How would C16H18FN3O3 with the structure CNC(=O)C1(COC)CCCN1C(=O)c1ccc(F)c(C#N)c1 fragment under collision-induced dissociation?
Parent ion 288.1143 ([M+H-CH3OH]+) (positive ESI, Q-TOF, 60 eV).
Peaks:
80.049   4 = C5H6N+
82.065   3 = C5H8N+
99.011   7
100.018   43 = C7H2N+
107.060   2 = C6H7N2+
108.071   3
120.025   100 = C7H3FN+
134.040   3 = C8H5FN+
148.019   32 = C8H3FNO+
148.030   35
149.028   3 = C8H4FNO+
Collision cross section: 166.7
